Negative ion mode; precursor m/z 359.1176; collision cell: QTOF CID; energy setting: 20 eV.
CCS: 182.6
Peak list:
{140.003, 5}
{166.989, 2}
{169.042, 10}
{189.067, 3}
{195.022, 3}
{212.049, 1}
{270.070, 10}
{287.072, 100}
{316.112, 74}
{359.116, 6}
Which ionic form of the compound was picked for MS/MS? [M-H]-. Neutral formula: C19H21ClN2O3. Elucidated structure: c1(CC(=O)NC(C)(C(N)=O)c2ccccc2)cccc(Cl)c1OCC.
